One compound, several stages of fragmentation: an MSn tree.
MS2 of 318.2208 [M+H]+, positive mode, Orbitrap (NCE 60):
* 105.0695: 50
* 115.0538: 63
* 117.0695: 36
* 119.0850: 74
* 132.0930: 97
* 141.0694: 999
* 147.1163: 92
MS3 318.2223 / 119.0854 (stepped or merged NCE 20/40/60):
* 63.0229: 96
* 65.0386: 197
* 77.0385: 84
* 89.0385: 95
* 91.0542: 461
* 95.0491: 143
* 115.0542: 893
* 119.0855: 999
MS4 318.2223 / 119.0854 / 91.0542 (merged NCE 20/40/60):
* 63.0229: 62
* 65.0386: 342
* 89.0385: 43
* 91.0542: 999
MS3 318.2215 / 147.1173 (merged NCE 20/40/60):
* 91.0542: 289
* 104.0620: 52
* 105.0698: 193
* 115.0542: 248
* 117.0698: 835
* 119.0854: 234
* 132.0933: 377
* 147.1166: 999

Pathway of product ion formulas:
C23H28N+, minus C14H17N gives C9H11+, minus C2H4 gives C7H7+
C23H28N+, minus C12H13N gives C11H15+
{"formula": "C23H27N", "name": "butenafine", "smiles": "CN(Cc1ccc(C(C)(C)C)cc1)Cc1cccc2ccccc12"}
